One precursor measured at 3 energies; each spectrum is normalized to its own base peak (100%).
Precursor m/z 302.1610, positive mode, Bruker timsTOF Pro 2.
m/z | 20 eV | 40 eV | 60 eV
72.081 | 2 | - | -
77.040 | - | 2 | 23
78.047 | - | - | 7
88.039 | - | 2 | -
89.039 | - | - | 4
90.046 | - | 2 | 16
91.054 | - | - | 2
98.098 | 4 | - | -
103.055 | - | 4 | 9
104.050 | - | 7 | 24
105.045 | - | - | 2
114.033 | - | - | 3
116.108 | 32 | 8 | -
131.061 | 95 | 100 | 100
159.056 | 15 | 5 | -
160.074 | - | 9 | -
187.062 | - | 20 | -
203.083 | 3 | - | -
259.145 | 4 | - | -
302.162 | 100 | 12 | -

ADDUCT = [M+H]+
FRAGMENTS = 187.062 C9H7N4O+, 116.108 C6H14NO+, 104.050 C7H6N+, 90.046 C7H6+, 77.040 C6H5+
FORMULA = C15H19N5O2
NAME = 1-(2,2-dimethylmorpholin-4-yl)-2-[4-(1H-1,2,3,4-tetrazol-1-yl)phenyl]ethan-1-one
SMILES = CC1(C)CN(C(=O)Cc2ccc(-n3cnnn3)cc2)CCO1
